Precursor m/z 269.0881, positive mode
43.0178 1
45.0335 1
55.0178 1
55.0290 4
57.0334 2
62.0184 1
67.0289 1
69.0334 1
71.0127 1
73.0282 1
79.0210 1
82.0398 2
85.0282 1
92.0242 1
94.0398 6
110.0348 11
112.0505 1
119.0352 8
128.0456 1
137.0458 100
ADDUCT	[M+H]+
NEUTRAL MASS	268.0808
FORMULA	C10H12N4O5
FRAGMENTS	137.0458 C5H5N4O+; 119.0352 C5H3N4+
CLASS	Purine nucleosides
NP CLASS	Carbohydrates > Nucleosides > Purine nucleos(t)ides
NAME	inosine
SMILES	O=c1nc[nH]c2c1ncn2C1OC(CO)C(O)C1O
INSTRUMENT	Orbitrap ID-X
COLLISION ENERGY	60% (normalized)
